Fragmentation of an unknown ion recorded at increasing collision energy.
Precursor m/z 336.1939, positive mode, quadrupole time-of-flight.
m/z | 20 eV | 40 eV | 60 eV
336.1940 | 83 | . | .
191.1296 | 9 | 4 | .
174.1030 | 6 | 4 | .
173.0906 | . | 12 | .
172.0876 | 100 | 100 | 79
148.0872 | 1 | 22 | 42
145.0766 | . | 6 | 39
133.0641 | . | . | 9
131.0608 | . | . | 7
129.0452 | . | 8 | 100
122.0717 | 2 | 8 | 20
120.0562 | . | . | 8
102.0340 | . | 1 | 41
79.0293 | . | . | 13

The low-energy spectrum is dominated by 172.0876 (C10H10N3+), the high-energy spectrum by 129.0452 (C8H5N2+).
In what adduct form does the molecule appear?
[M+H]+
For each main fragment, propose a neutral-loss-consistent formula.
172.0876 C10H10N3+, 148.0872 C8H10N3+, 129.0452 C8H5N2+, 122.0717 C6H8N3+, 79.0293 C4H3N2+
Chemical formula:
C18H21N7
Structural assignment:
c1cnc(N2CCN(CCNc3cnc4ccccc4n3)CC2)nc1
